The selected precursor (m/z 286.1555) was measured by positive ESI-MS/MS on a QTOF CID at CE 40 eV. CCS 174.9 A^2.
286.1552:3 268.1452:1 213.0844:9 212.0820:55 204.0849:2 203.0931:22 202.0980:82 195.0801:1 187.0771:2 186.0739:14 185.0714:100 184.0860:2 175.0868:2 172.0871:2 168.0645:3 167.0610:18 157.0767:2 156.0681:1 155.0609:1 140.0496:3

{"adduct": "[M+H]+", "candidate_formulas": "C11H22F3N3S (-1.5 ppm), C16H19N3O2 (+1.7 ppm), C8H24ClN7S (-7.1 ppm), C9H16FN9O (+7.2 ppm); 20 CHNOPSFCl formulas within 10 ppm", "formula": "C16H19N3O2", "precursor_ion": "C16H20N3O2+", "smiles": "CC(C)(C)C(=O)Nc1ccc(-c2cc(CO)ccn2)cn1"}
